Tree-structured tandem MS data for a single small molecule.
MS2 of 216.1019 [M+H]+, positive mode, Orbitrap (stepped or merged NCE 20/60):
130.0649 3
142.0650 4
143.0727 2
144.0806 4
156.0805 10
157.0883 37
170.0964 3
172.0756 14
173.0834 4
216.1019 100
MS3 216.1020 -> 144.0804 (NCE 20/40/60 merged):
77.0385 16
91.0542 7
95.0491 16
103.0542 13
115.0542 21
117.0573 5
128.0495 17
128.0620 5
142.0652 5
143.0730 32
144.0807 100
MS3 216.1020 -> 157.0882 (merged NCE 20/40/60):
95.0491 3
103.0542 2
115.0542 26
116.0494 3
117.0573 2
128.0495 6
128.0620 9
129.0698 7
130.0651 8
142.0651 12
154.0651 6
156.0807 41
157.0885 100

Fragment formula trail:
C13H14NO2+ -(C3H4O2)-> C10H10N+
C13H14NO2+ -(C2H3O2)-> C11H11N+
Which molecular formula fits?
C13H13NO2
Give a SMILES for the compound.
CCc1c(C)nc2ccccc2c1C(=O)O
Best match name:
3-ethyl-2-methylquinoline-4-carboxylic acid
